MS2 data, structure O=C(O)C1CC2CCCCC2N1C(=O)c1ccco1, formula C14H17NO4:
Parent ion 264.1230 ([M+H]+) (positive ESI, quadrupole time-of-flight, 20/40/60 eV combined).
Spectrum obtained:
218.118	100
95.013	89
264.124	17
112.040	10
107.086	5
79.055	5
124.113	3
135.081	3
138.055	2
